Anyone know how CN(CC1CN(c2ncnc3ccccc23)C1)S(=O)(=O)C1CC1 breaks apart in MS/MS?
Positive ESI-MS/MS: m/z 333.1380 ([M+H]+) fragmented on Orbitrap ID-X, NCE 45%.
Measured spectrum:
184.087 → 100 [C11H10N3+]
158.071 → 86 [C9H8N3+]
185.095 → 30 [C11H11N3+]
170.071 → 22 [C10H8N3+]
333.139 → 18 [C16H21N4O2S+]
169.076 → 13 [C11H9N2+]
148.042 → 9 [C5H10NO2S+]
227.129 → 3 [C13H15N4+]
198.102 → 3 [C12H12N3+]
159.079 → 2 [C9H9N3+]
70.065 → 2 [C4H8N+]
